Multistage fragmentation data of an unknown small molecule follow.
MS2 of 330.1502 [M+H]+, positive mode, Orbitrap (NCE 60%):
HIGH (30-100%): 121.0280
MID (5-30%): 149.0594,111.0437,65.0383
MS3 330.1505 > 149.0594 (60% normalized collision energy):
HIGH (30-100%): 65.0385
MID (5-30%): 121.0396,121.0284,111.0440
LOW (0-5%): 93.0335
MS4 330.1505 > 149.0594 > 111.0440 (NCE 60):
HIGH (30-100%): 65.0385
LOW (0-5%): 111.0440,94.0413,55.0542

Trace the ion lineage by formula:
C19H21FNO3+ -(C10H12FNO)-> C9H9O2+ -(C3H2)-> C6H7O2+
1. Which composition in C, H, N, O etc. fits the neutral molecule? C19H20FNO3
2. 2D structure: CCOc1ccc(C(=O)N2CCOC(c3cccc(F)c3)C2)cc1
